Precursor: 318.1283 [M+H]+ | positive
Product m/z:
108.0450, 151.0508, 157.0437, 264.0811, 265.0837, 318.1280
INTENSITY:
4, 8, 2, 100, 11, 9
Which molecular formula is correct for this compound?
C16H19N3O2S
2D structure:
O=C(NCc1ccc(OCC2CC2)nc1)NCc1cccs1
MS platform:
Bruker timsTOF Pro 2
Collision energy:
20 eV
CCS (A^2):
180.7
